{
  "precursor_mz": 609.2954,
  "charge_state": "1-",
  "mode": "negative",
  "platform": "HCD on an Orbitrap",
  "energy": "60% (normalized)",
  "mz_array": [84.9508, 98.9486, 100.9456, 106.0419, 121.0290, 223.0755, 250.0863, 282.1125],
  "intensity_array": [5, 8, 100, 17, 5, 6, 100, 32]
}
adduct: [M-H]-
candidate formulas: C27H51ClF4N2O2S2 (+1.7 ppm), C21H44ClF4N10O2P (+2.6 ppm), C37H42N2O6 (-2.6 ppm), C24H52ClN2O11P (+4.8 ppm); 250 CHNOPSFCl formulas within 5 ppm
formula: C37H42N2O6
fragments: 282.1125 C17H16NO3-, 250.0863 C16H12NO2-, 223.0755 C15H11O2-, 121.0290 C7H5O2-, 106.0419 C7H6O-
smiles: COc1cc2c(cc1OC)C(Cc1ccc(O)c(Oc3cc4c(cc3OC)CCN(C)C4Cc3ccc(O)cc3)c1)N(C)CC2
name: Liensinine
reported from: Nelumbo nucifera
